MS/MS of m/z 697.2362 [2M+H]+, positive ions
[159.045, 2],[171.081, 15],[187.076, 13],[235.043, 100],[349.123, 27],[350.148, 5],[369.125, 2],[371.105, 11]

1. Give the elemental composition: C17H20N2O4S
2. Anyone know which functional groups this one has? lactam; sulfonamide; benzene ring
3. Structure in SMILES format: CCOc1ccc(S(=O)(=O)NC2CC(=O)N(C)C2)c2ccccc12
4. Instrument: Bruker timsTOF Pro 2
5. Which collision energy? 40 eV
6. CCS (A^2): 255.3
